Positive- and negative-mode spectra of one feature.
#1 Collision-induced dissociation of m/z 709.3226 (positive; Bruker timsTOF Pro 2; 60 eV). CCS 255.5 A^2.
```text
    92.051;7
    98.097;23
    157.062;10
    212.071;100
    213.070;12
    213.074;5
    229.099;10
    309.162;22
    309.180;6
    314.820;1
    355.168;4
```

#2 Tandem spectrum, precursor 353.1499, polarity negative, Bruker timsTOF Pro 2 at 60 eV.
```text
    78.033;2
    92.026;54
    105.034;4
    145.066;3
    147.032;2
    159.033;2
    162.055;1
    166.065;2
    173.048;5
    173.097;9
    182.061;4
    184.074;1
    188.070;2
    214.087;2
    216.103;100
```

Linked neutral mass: 354.1577 from 709.3226 as [2M+H]+; 354.1572 from 353.1499 as [M-H]-
1. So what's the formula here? C20H22N2O4
2. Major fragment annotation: from the [M-H]- precursor, 216.103 C13H14NO2-, 182.061 C12H8NO-, 173.048 C10H7NO2-, 105.034 C7H5O-, 92.026 C6H4O-
3. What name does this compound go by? 1-{3-[(pyridin-3-yl)methoxy]benzamido}cyclohexane-1-carboxylic acid
4. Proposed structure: O=C(O)C1(NC(=O)c2cccc(OCc3cccnc3)c2)CCCCC1
